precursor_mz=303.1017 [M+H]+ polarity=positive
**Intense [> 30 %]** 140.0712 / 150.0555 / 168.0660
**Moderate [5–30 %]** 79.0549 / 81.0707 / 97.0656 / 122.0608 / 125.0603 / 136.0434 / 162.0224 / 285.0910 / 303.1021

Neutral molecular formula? C12H18N2O5S. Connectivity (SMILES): O=C(O)C1C2CCN(C(=O)N3CCS(=O)(=O)CC3)CC21. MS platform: Bruker timsTOF Pro 2. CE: 20 eV. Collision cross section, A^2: 169.0.
